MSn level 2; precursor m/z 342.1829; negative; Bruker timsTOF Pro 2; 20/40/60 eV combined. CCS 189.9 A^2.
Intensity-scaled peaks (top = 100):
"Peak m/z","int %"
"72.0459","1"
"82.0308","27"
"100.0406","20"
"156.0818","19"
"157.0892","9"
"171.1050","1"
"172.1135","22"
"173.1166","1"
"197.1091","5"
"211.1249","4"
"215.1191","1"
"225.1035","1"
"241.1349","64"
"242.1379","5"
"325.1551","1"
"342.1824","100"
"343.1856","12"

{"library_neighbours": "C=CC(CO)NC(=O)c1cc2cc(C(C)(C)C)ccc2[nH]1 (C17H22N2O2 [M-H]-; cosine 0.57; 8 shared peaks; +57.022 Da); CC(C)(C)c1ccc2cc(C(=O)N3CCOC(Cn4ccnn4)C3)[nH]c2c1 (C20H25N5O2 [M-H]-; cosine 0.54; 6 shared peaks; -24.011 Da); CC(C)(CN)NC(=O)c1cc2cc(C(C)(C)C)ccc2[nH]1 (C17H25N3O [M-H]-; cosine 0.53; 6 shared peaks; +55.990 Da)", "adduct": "[M-H]-", "formula": "C19H25N3O3", "groups": "amide, benzene ring, indole, morpholine", "smiles": "CC(C)(C)c1ccc2[nH]c(C(=O)N3CCOCC3CC(N)=O)cc2c1"}
